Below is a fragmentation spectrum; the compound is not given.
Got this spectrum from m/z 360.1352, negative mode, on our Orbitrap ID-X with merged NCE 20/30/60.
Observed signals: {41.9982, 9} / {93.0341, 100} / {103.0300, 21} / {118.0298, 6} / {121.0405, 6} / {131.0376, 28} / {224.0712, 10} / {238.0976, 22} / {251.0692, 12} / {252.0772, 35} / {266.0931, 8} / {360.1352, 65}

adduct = [M-H]-
neutral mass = 361.1426
precursor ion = C21H18N3O3-
fragments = 266.0931 C15H12N3O2-, 252.0772 C14H10N3O2-, 238.0976 C14H12N3O-, 224.0712 C14H10NO2-, 131.0376 C8H5NO-, 103.0300 C6H3N2-, 93.0341 C6H5O-, 41.9982 CNO-
diagnostic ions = 41.9982 = cyanate
formula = C21H19N3O3
rdbe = 14
groups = amide; methoxy; benzene ring; pyridine
smiles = c1(COc2ccccc2)cc(C=NNC(=O)c2cccnc2)ccc1OC
